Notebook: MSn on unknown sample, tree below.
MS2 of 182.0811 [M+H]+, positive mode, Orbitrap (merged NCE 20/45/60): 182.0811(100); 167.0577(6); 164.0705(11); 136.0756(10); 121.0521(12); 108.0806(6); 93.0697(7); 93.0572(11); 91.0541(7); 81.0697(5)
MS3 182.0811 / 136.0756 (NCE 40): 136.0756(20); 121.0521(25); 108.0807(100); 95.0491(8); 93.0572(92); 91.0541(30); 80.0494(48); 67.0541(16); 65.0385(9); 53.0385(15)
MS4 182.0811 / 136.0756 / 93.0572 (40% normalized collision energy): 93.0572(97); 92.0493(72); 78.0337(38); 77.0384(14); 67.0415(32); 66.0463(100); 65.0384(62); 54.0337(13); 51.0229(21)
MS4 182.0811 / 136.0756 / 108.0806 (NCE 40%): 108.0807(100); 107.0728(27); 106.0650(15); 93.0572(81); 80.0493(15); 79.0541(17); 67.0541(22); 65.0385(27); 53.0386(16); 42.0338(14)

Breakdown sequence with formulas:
C9H12NO3+, minus CH2O2 gives C8H10NO+, minus C2H3O gives C6H7N+
C9H12NO3+, minus CH2O2 gives C8H10NO+, minus CO gives C7H10N+
FORMULA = C9H11NO3
SMILES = CC(C)c1ccc(C(=O)O)c(=O)[nH]1
